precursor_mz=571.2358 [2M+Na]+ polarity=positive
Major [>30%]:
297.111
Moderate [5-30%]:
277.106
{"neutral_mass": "274.1230", "formula": "C14H15FN4O", "precursor_ion": "C28H30F2N8NaO2+", "instrument": "Bruker timsTOF Pro 2", "collision_energy": "stepped 20/40/60 eV", "ccs": "245.3"}
